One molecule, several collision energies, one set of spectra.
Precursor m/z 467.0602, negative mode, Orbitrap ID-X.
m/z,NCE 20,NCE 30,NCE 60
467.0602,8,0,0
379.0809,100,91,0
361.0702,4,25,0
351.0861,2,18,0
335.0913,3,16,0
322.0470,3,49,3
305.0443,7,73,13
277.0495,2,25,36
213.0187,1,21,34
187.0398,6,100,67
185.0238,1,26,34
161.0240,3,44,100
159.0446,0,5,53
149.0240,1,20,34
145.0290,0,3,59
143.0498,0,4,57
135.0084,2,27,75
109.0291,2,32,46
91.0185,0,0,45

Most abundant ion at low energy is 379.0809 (C21H15O7-); at high energy it is 161.0240 (C9H5O3-).
ADDUCT	[M-H]-
FRAGMENTS	379.0809 C21H15O7-, 361.0702 C21H13O6-, 351.0861 C20H15O6-, 335.0913 C20H15O5-, 213.0187 C12H5O4-, 187.0398 C11H7O3-, 185.0238 C11H5O3-, 161.0240 C9H5O3-
FORMULA	C23H16O11
SMILES	OC(=O)c1cc(=O)c2c(OCC(O)COc3cccc4oc(C(=O)O)cc(=O)c34)cccc2o1
NAME	cromolyn
